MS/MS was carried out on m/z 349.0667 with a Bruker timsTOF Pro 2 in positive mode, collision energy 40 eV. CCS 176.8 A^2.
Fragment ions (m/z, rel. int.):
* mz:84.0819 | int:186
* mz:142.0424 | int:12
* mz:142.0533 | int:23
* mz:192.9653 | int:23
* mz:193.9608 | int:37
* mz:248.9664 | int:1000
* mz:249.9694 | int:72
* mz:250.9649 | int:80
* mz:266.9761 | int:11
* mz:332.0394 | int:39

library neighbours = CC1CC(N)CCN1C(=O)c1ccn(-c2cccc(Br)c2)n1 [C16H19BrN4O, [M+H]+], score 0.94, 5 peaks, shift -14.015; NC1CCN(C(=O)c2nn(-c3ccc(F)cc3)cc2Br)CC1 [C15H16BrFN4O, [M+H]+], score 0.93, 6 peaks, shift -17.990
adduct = [M+H]+
formula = C15H17BrN4O
neutral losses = H3N (ammonia) to 332.0394
smiles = c1ccccc1-c1n[nH]c(C(=O)N2CCCC(N)C2)c1Br
name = 1-(4-bromo-3-phenyl-1H-pyrazole-5-carbonyl)piperidin-3-amine
